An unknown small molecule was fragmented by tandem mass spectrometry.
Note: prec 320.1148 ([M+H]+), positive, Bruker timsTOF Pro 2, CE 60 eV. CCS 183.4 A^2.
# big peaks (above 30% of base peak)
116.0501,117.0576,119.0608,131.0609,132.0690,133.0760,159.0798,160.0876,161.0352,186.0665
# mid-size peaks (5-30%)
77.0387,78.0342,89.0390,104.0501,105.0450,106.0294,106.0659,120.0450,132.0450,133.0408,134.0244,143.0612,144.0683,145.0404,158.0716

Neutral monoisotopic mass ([M+H]+): 320.1148 - 1.0073 = 319.1075 Da
10 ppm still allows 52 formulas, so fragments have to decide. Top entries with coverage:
C14H14FN5O3 -1.7 ppm, 100%
C17H13N5O2 +1.9 ppm, 100%
C15H18N3O3P -3.3 ppm, 100%
Equal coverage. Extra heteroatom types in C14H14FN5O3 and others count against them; C17H13N5O2 stands (+1.9 ppm, RDBE 14).
Interpreting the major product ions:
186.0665 C10H8N3O+, loss of C7H6N2O
161.0352 C8H5N2O2+, loss of C9H9N3
160.0876 C9H10N3+, loss of C8H4N2O2
145.0404 C8H5N2O+, loss of C9H9N3O
133.0408 C7H5N2O+, loss of C10H9N3O
119.0608 C7H7N2+, loss of C10H7N3O2
104.0501 C7H6N+, loss of C10H8N4O2
These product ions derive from O=C(Nc1ccc(-n2ccnc2)cc1)c1cn[nH]c1-c1ccco1, molecular formula C17H13N5O2.
